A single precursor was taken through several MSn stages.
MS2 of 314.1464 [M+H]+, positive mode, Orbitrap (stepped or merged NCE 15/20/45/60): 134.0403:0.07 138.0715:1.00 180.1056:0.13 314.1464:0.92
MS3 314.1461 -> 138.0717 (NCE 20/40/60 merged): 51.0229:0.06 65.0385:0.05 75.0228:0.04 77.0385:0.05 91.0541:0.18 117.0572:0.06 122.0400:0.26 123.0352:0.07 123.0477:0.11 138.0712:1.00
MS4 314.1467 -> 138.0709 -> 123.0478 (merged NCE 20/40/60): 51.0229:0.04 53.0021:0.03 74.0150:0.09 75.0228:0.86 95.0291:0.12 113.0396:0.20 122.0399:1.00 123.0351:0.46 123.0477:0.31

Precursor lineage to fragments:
C18H18F2N3+ -(C10H9FN2)-> C8H9FN+ -(CH3)-> C7H6FN+
1. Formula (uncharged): C18H17F2N3
2. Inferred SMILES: c1cccc(N2CCN(Cc3ccc(C#N)cc3F)CC2)c1F
